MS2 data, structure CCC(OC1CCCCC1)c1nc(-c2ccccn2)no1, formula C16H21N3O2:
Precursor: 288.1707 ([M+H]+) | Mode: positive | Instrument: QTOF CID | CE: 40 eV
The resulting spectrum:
>30%: 78.0341 [C5H4N+] 83.0858 [C6H11+] 120.0560 [C6H6N3+]. 5-30%: 105.0451 [C6H5N2+] 148.0512 [C7H6N3O+] 188.0822 [C10H10N3O+] 206.0928 [C10H12N3O2+]. <5%: 81.0701 [C6H9+] 121.0403 [C6H5N2O+].
